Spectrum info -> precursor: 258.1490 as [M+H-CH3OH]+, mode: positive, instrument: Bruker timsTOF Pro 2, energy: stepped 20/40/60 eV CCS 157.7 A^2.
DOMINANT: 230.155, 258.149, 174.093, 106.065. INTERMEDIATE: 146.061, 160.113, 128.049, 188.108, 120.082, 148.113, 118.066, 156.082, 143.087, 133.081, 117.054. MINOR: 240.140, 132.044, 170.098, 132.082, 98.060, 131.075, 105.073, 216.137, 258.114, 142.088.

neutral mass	289.1678
precursor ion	C16H20NO2+
fragments	230.155 C15H20NO+, 174.093 C11H12NO+, 160.113 C11H14N+, 146.061 C9H8NO+, 106.065 C7H8N+
neutral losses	CO (carbon monoxide) to 230.155
formula	C17H23NO3
rdbe	7
groups	ester, amide, methoxy, benzene ring
smiles	COC(=O)CCCCC(=O)N1CCC(C)c2ccccc21
